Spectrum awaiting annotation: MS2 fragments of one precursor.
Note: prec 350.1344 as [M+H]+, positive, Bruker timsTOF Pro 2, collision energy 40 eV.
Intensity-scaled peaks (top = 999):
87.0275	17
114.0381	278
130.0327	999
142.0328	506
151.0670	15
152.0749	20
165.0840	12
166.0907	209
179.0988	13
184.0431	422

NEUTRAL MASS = 349.1260
PRECURSOR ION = C17H21FN3O2S+
FRAGMENTS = 184.0431 C8H10NO2S+
FORMULA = C17H20FN3O2S
RDBE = 9
GROUPS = amide; aniline nitrogen; benzene ring; thiazole; aryl fluoride
SMILES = O=c1sc(C)c(C)n1CCC(=O)N1CCN(C)c2cc(F)ccc21
